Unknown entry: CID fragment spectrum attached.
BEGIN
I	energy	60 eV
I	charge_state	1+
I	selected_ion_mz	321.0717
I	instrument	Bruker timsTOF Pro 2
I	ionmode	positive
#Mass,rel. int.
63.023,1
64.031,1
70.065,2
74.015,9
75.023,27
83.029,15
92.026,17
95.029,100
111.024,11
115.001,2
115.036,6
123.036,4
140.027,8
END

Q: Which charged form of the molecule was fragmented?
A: [M+H]+
Q: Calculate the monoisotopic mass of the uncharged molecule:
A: 320.0642
Q: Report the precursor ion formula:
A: C12H15F2N2O4S+
Q: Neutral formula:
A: C12H14F2N2O4S
Q: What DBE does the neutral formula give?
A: 6
Q: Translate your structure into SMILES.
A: NC(=O)C1CCCN1S(=O)(=O)c1ccccc1OC(F)F
